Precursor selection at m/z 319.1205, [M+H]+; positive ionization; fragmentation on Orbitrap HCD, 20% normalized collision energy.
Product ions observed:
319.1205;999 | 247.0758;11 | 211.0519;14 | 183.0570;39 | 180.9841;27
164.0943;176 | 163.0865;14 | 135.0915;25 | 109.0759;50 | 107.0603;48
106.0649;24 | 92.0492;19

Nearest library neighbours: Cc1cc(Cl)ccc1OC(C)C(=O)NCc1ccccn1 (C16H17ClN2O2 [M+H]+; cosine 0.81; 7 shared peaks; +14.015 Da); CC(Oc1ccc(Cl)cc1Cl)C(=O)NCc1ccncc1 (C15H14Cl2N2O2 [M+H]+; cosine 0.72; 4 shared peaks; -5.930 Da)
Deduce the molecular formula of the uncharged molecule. C17H19ClN2O2
rdbe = 9
2D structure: Cc1cc(OC(C)C(=O)NCc2cccnc2)cc(C)c1Cl
